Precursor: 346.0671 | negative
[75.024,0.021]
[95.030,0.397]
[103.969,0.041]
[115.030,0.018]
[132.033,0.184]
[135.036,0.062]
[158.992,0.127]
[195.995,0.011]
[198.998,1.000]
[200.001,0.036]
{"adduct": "[M-H]-", "candidate_formulas": "C9H14FN9OS2 (-0.9 ppm), C18H18ClNO2S (-0.9 ppm), C16H14FN3O3S (+1.1 ppm), C9H19Cl2N5O5 (-5.6 ppm), C10H15Cl2N9O (-9.5 ppm); 100 CHNOPSFCl formulas within 10 ppm", "formula": "C16H14FN3O3S", "smiles": "O=S(=O)(Nc1nnc(CCc2ccccc2)o1)c1ccccc1F", "instrument": "Bruker timsTOF Pro 2", "collision_energy": "40 eV", "ccs": "179.5"}
